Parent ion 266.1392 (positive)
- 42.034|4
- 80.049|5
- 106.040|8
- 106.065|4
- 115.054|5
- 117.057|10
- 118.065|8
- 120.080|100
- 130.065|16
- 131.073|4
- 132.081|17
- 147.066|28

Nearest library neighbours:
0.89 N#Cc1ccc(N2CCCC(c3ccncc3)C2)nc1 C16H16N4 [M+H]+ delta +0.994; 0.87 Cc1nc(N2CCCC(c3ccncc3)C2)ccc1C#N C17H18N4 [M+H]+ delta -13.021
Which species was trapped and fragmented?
[M+H]+
Suggest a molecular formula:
C15H15N5
Identify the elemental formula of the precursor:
C15H16N5+
Which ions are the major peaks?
147.066 C7H7N4+, 132.081 C9H10N+, 120.080 C8H10N+
Deduced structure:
N#Cc1cncc(N2CCCC(c3ccncc3)C2)n1
What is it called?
6-[3-(pyridin-4-yl)piperidin-1-yl]pyrazine-2-carbonitrile
Instrument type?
Orbitrap ID-X
Which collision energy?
NCE 60
